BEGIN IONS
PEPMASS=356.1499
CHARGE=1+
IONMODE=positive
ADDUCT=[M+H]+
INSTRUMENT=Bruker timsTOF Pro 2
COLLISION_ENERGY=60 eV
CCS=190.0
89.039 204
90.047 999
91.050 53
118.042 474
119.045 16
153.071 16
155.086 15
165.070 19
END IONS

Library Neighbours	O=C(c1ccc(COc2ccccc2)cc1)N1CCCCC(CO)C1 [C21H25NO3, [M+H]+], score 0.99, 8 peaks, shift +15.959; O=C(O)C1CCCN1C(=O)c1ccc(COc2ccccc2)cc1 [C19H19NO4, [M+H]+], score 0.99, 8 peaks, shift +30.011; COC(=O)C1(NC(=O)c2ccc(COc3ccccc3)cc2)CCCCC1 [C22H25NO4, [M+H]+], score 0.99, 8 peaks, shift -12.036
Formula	C20H21NO5
Fragments	118.042 C8H6O+, 90.047 C7H6+, 89.039 C7H5+
Name	2-{4-[4-(phenoxymethyl)benzoyl]morpholin-3-yl}acetic acid
Smiles	O=C(O)CC1COCCN1C(=O)c1ccc(COc2ccccc2)cc1
